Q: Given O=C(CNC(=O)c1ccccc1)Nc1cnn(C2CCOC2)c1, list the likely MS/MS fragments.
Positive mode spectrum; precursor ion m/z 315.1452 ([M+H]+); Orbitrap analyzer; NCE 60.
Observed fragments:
(43.0542, 2)
(71.0489, 9)
(84.0554, 8)
(95.0489, 11)
(105.0333, 100)
(154.0973, 8)
